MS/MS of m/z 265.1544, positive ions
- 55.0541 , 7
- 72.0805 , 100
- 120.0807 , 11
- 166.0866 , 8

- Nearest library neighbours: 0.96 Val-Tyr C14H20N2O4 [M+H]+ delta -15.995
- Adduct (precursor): [M+H]+
- Anyone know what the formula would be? C14H20N2O3
- MS2 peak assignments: 166.0866 C9H12NO2+, 120.0807 C8H10N+, 72.0805 C4H10N+, 55.0541 C4H7+
- Into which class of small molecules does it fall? Organic acids and derivatives > Carboxylic acids and derivatives > Amino acids, peptides, and analogues
- Structure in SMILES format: CC(C)C(N)C(=O)NC(Cc1ccccc1)C(=O)O
- Name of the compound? H-val-phe-oh
- Instrument: Orbitrap ID-X
- Energy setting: NCE 30
